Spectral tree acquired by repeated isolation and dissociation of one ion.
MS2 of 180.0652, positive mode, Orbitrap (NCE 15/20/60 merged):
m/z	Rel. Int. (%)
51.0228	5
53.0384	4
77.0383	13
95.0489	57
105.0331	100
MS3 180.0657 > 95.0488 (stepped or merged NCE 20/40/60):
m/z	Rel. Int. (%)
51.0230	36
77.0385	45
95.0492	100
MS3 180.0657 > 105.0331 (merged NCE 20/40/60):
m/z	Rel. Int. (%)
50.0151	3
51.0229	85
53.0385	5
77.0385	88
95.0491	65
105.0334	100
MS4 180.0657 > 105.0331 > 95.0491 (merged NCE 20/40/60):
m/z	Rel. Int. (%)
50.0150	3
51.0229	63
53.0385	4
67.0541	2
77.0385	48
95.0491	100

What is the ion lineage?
C9H10NO3+ -(C2H5NO2)-> C7H5O+
adduct	[M+H]+
formula	C9H9NO3
smiles	O=C(O)CNC(=O)c1ccccc1
name	Hippuric acid
